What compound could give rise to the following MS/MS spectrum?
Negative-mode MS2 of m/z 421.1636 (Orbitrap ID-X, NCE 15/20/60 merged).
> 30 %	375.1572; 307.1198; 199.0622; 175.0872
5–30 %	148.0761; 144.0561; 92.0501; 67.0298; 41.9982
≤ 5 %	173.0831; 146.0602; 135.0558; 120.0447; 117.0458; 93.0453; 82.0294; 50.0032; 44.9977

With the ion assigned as [M+HCOO]-, the free molecule has mass 421.1636 - 44.9982 = 376.1654.
51 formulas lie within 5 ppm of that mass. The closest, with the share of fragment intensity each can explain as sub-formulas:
C20H20N6O2 +1.7 ppm, 100%
C16H25FN2O7 +2.2 ppm, 93%
C12H24N8O4S +3.4 ppm, 100%
Candidate C20H20N6O2 preferred (+1.7 ppm, RDBE 14); candidates such as C12H24N8O4S achieve the same coverage only with more heteroatom kinds.
Product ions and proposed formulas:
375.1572 C20H19N6O2-, loss of formic acid from the adduct (CH2O2)
307.1198 C17H15N4O2-, loss of C4H6N2O2
199.0622 C10H7N4O-, loss of C11H14N2O3
175.0872 C10H11N2O-, loss of C11H10N4O3
144.0561 C8H6N3-, loss of C13H15N3O4
The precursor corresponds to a C20H20N6O2 species with structure O=C(NCc1cccnc1-n1ccnc1)Nc1cccc(C(=O)NC2CC2)c1.
